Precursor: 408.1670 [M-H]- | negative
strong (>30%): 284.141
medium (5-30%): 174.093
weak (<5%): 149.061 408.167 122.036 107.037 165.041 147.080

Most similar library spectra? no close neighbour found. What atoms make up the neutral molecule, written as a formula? C21H23N5O4. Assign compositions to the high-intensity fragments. 284.141 C16H18N3O2-; 174.093 C11H12NO-. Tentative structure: Cc1cc(C)cc(C(=O)N2CCCC(c3nc(-c4cn(C)c(=O)[nH]c4=O)no3)C2)c1. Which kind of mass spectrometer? Bruker timsTOF Pro 2. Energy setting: 40 eV. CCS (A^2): 205.1.
